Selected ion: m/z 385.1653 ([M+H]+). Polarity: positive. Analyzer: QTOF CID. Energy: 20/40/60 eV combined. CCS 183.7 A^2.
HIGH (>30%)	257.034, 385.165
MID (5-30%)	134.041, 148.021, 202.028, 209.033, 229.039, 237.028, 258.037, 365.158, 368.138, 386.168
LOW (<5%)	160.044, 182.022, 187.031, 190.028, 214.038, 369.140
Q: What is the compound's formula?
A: C18H20F4N4O
Q: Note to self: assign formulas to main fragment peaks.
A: 368.138 C18H18F4N3O+, 365.158 C18H20F3N4O+, 257.034 C11H5F4N2O+, 237.028 C11H4F3N2O+, 209.033 C10H4F3N2+, 187.031 C10H4FN2O+
Q: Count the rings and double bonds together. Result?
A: 9
Q: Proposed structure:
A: c1(C(=O)N2CCC(C)(CN)CC2)cnn(-c2ccccc2F)c1C(F)(F)F
